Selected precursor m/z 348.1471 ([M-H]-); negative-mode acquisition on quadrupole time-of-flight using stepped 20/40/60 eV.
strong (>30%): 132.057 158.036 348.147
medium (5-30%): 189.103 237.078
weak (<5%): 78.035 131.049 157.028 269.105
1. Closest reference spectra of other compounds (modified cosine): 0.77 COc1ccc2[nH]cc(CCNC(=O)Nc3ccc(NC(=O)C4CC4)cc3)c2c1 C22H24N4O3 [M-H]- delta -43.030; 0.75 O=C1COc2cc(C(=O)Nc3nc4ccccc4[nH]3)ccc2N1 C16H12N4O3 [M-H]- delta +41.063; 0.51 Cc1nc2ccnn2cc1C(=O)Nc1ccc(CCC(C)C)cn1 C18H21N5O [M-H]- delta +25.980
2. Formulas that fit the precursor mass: C12H24F4N3O2P (+0.4 ppm), C11H21ClFN9O (+0.6 ppm), C19H19N5O2 (+1.4 ppm), C8H25ClFN9OS (-9.0 ppm); 54 CHNOPSFCl formulas within 10 ppm
3. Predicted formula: C19H19N5O2
4. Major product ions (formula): 237.078 C13H9N4O-, 189.103 C11H13N2O-, 158.036 C8H4N3O-, 132.057 C7H6N3-
5. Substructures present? amide; benzene ring; pyridine; piperidine; pyrazole
6. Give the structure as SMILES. O=C(Nc1cccc2cn[nH]c12)C1CCCCN1C(=O)c1cccnc1
7. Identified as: N-(1H-indazol-7-yl)-1-(pyridine-3-carbonyl)piperidine-2-carboxamide
